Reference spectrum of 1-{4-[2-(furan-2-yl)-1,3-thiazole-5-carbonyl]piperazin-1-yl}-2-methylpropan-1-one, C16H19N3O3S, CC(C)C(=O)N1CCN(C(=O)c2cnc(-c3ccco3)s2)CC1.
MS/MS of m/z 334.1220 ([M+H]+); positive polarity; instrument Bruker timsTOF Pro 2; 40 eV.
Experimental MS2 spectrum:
HIGH [over 30%]: 150.002 [C7H4NOS+] / 177.996 [C8H4NO2S+]
MID [5 to 30%]: 179.993 / 264.081 [C12H14N3O2S+]
LOW [up to 5%]: 113.072 [C5H9N2O+] / 140.107 [C8H14NO+] / 152.018 [C7H6NOS+] / 221.038 [C10H9N2O2S+]
CCS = 177.1
